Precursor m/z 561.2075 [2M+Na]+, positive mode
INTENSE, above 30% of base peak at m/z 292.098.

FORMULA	C11H13F2N5O
FRAGMENTS	292.098 C11H13F2N5NaO+
INSTRUMENT	Bruker timsTOF Pro 2
COLLISION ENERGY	40 eV
CCS	234.6
